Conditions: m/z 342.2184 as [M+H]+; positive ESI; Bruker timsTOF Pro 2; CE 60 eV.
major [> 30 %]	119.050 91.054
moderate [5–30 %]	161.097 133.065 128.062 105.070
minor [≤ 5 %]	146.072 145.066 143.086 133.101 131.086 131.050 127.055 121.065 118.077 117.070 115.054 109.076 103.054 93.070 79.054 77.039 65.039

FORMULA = C20H27N3O2
SMILES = CCn1ccnc1C1OCCC1NCc1cccc2c1OC(C)(C)C2
